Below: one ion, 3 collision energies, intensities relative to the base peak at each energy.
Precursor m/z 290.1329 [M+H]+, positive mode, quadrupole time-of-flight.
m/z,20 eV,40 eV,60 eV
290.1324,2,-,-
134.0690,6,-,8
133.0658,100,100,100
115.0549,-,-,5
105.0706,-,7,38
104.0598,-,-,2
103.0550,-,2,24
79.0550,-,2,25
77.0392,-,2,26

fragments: 133.0658 C9H9O+; 105.0706 C8H9+; 103.0550 C8H7+; 79.0550 C6H7+; 77.0392 C6H5+
formula: C15H19N3OS
smiles: CC(C)Cc1nnc(NCc2ccc3c(c2)CCO3)s1
